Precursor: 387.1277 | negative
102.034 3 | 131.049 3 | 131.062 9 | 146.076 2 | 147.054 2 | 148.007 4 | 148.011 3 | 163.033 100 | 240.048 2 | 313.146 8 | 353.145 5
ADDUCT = [M-H]-
NEUTRAL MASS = 388.1358
CANDIDATE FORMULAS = C24H21ClN2O (+1.9 ppm), C22H20N4OS (-2.1 ppm), C11H23ClF2N8OS (-5.8 ppm), C13H25FN2O8S (+8.8 ppm); 126 CHNOPSFCl formulas within 10 ppm
FORMULA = C22H20N4OS
GROUPS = amide; thioether; benzene ring; pyridine; imidazole
SMILES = Cn1c(SCC(=O)NCc2ccc(-c3ccncc3)cc2)nc2ccccc21
INSTRUMENT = Bruker timsTOF Pro 2
COLLISION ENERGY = 20/40/60 eV combined
CCS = 198.7
